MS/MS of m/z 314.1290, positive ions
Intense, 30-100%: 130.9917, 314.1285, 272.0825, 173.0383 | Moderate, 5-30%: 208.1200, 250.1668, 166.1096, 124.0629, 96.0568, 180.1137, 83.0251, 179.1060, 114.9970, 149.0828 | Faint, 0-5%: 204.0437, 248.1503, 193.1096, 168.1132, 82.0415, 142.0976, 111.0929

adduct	[M+H]+
formula	C12H19N5O3S
fragments	272.0825 C9H14N5O3S+; 173.0383 C6H9N2O2S+; 130.9917 C3H3N2O2S+
smiles	CC(C)n1cc(S(=O)(=O)Nc2noc(C(C)(C)C)n2)cn1
instrument	Bruker timsTOF Pro 2
collision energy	20/40/60 eV combined
ccs	177.3
